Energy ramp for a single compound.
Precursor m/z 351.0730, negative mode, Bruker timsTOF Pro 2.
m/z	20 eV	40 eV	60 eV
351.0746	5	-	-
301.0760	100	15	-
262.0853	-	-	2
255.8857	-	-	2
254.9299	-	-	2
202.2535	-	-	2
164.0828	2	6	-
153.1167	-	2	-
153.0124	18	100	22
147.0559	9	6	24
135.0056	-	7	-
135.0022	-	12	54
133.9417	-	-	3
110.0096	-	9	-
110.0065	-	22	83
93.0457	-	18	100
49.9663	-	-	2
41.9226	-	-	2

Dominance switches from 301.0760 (C14H13N4O2S-) to 93.0457 (C5H5N2-) across the collision energy range.
1. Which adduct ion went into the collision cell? [M-H]-
2. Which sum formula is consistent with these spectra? C15H14F2N4O2S
3. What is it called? 3-({2-[(difluoromethyl)sulfanyl]pyridin-3-yl}formamido)-N-(pyridin-4-yl)propanamide
4. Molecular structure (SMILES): O=C(CCNC(=O)c1cccnc1SC(F)F)Nc1ccncc1
